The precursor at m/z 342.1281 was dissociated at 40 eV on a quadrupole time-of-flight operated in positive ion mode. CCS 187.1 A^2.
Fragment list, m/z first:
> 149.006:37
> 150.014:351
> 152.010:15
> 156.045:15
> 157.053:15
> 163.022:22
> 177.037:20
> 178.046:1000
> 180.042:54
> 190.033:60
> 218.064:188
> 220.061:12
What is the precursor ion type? [M+H]+. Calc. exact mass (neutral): 341.1198. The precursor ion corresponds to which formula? C18H20N3O2S+. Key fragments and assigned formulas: 218.064 C12H12NOS+; 190.033 C10H8NOS+. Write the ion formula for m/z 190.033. C10H8NOS+. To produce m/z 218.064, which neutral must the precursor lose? C6H8N2O. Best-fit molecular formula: C18H19N3O2S. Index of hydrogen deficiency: 11. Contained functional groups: benzene ring, thiazole, pyrimidine. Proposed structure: c1(-c2ccc(OCC)cc2)csc(Cn2c(C)cc(C)nc2=O)n1.
